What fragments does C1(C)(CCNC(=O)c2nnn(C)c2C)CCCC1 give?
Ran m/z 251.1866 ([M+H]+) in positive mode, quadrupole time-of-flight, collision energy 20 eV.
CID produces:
98.061: 54 "C5H8NO+" / 113.108: 40 / 124.051: 30 "C5H6N3O+" / 141.103: 27 / 194.155: 19 / 195.186: 100 / 223.181: 53 / 251.187: 74 "C13H23N4O+"
CCS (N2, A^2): 166.7
